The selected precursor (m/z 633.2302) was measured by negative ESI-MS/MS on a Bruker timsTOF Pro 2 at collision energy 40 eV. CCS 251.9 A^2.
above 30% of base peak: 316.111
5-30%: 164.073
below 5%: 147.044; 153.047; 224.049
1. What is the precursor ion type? [2M-H]-
2. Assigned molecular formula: C18H20ClNO2
3. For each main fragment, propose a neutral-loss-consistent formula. 316.111 C18H19ClNO2-, 164.073 C9H10NO2-, 147.044 C9H7O2-
4. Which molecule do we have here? (2R)-2-{[(4-chloro-2,6-dimethylphenyl)methyl]amino}-3-phenylpropanoic acid
5. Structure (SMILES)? Cc1cc(Cl)cc(C)c1CNC(Cc1ccccc1)C(=O)O
